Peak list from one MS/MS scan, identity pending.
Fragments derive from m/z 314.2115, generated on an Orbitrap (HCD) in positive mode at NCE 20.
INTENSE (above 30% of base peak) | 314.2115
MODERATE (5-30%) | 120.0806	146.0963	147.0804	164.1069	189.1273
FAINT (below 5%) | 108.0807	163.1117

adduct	[M+H]+
neutral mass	313.2042
precursor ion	C20H28NO2+
fragments	189.1273 C13H17O+; 164.1069 C10H14NO+; 147.0804 C10H11O+; 146.0963 C10H12N+; 120.0806 C8H10N+
formula	C20H27NO2
groups	alcohol, aniline nitrogen, benzene ring
smiles	Cc1ccc(NCC(O)COc2cc(C)ccc2C(C)C)cc1
